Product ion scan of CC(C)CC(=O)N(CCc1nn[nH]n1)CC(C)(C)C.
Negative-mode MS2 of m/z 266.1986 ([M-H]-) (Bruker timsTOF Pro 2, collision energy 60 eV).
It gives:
[69.033, 100%] "C4H5O-"|[82.029, 54%]|[170.157, 91%] "C10H20NO-".
